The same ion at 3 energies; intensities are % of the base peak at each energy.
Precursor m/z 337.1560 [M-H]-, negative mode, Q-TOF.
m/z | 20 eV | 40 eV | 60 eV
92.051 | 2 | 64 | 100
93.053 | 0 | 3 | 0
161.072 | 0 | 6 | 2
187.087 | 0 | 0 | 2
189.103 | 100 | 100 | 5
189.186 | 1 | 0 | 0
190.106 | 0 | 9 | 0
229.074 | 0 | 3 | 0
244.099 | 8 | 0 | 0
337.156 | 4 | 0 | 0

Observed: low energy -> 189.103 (C11H13N2O-) base peak; high energy -> 92.051 (C6H6N-) base peak.
{"fragments": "189.103 C11H13N2O-, 92.051 C6H6N-", "formula": "C20H22N2O3", "smiles": "COc1cccc(CC(=O)N2CCCC2C(=O)Nc2ccccc2)c1"}
